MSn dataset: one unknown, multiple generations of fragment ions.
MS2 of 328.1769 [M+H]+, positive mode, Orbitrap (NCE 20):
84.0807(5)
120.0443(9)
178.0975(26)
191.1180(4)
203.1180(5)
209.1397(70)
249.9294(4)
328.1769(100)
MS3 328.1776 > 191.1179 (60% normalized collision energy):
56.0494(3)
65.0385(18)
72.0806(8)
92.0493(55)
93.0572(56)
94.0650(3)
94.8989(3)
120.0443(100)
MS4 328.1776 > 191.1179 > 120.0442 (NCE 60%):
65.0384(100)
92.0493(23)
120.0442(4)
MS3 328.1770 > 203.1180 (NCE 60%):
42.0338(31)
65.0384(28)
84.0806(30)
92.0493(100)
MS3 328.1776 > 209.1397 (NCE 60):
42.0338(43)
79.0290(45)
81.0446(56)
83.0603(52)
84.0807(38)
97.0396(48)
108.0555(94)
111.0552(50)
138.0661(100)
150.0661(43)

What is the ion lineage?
C17H22N5O2+ -(C6H7N3O)-> C11H15N2O+ -(C4H9N)-> C7H6NO+
C17H22N5O2+ -(C5H7N3O)-> C12H15N2O+
C17H22N5O2+ -(C7H5NO)-> C10H17N4O+
{"formula": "C17H21N5O2", "smiles": "COc1nccnc1N1CCC(N(C)C(=O)Cc2cccnc2)C1"}
